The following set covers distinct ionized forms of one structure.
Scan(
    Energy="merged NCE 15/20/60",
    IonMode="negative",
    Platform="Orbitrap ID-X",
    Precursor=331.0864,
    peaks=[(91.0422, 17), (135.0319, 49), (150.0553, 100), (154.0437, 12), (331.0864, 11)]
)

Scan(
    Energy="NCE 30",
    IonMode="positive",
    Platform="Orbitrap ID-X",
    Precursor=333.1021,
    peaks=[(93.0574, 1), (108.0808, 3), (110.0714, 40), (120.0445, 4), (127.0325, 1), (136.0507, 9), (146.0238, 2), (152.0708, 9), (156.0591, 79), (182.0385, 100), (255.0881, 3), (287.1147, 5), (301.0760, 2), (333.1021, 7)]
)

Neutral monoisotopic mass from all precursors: 332.0937 from 331.0864 as [M-H]-, 332.0948 from 333.1021 as [M+H]+.
Question: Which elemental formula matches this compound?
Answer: C15H16N4O3S
Question: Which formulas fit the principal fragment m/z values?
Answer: from the [M+H]+ precursor, 182.0385 C7H8N3OS+; 156.0591 C6H10N3S+; 152.0708 C8H10NO2+; 136.0507 C6H6N3O+; 110.0714 C5H8N3+
Question: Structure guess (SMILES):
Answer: COC(=O)c1ccc(NC(=O)Nc2c3c(nn2C)CSC3)cc1
Question: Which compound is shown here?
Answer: methyl 4-{[(2-methyl-2,6-dihydro-4H-thieno[3,4-c]pyrazol-3-yl)carbamoyl]amino}benzoate
